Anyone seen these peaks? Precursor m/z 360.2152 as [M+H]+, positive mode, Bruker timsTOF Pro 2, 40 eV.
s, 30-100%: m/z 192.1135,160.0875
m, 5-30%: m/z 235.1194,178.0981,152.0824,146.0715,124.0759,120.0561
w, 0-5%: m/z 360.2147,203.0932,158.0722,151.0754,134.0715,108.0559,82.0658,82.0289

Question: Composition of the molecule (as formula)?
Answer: C17H25N7O2
Question: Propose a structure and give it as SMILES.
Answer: n1ccc(N2CC(OC)CC2CNC(=O)c2nnn(C(C)C)c2C)nc1
